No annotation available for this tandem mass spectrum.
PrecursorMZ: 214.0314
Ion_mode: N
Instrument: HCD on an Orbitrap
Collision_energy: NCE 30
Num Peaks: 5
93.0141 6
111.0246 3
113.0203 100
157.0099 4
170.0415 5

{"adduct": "[M-H]-", "formula": "C9H7F2NO3", "smiles": "N(CC(=O)O)C(=O)c1cc(F)cc(F)c1"}
